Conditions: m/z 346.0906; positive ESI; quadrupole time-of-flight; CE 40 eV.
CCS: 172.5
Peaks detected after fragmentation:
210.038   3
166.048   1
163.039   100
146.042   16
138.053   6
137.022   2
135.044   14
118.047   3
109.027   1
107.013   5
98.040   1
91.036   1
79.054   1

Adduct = [M+H]+
Neutral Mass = 345.0824
Formula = C15H14F3NO5
Smiles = O=C(c1ccc2c(c1)OCCO2)N1CCC(C(=O)O)(C(F)(F)F)C1
